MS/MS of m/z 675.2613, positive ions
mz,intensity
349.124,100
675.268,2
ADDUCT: [2M+Na]+
NEUTRAL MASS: 326.1354
FORMULA: C15H17F3N4O
INSTRUMENT: Bruker timsTOF Pro 2
COLLISION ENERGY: stepped 20/40/60 eV
CCS: 267.5
